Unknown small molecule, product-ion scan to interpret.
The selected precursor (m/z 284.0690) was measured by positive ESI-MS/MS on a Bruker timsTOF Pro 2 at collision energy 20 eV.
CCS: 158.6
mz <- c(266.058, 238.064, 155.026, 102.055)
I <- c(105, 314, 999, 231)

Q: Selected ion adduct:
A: [M+H]+
Q: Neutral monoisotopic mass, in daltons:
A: 283.0611
Q: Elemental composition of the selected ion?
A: C13H15ClNO4+
Q: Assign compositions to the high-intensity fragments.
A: 238.064 C12H13ClNO2+; 155.026 C8H8ClO+; 102.055 C4H8NO2+
Q: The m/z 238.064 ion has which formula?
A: C12H13ClNO2+
Q: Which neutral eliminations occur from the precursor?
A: CH2O2 (formic acid (or H2O + CO)) to 238.064
Q: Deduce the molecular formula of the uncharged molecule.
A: C13H14ClNO4
Q: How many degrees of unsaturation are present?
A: 7
Q: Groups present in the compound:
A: carboxylic acid, amide, methoxy, benzene ring, aryl chloride
Q: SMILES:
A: COc1ccc(CC(=O)NC2(C(=O)O)CC2)c(Cl)c1
